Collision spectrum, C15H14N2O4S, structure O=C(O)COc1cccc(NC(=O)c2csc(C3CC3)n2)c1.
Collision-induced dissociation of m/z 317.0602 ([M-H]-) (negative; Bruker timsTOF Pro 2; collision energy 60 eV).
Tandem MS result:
91.0179[0.03] [C6H3O-] 108.0451[0.06] [C6H6NO-] 114.0363[0.03] [C8H4N-] 118.0307[0.06] [C7H4NO-] 124.0249[0.04] 131.0388[0.06] [C8H5NO-] 134.0254[0.17] [C7H4NO2-] 142.0300[0.08] [C9H4NO-] 148.0385[0.02] [C8H6NO2-] 156.0322[0.26] 157.0401[0.04] 172.0290[0.06] 182.0475[0.02] 185.0352[1.00] 224.0583[0.03] 225.0669[0.03]
